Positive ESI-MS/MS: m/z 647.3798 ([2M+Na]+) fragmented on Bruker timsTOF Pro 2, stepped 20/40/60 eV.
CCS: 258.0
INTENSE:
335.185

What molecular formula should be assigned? C18H24N4O
Can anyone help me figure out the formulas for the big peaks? 335.185 C18H24N4NaO+
Ring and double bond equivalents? 9
